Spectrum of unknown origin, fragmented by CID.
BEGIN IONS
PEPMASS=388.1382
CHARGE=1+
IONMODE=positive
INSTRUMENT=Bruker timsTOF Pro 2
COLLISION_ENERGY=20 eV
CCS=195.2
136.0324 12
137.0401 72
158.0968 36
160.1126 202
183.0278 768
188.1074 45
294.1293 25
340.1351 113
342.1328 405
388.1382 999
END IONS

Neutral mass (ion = [M+H]+): 388.1382 - 1.0073 = 387.1309 Da.
formula_candidates=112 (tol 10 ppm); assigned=C21H22FNO3S; error=+1.2 ppm; rdbe=11
Peak-by-peak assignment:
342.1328 C20H21FNOS+, loss of formic acid (or H2O + CO) (CH2O2)
340.1351 C20H19FNO3+, loss of methanethiol (CH4S)
183.0278 C9H8FOS+, loss of C12H15NO2
160.1126 C11H14N+, loss of C10H9FO3S
137.0401 C8H6FO+, loss of C13H17NO2S
The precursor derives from 1-{4-fluoro-3-[(methylsulfanyl)methyl]benzoyl}-4-phenylpiperidine-4-carboxylic acid (C21H22FNO3S), SMILES CSCc1cc(C(=O)N2CCC(C(=O)O)(c3ccccc3)CC2)ccc1F.
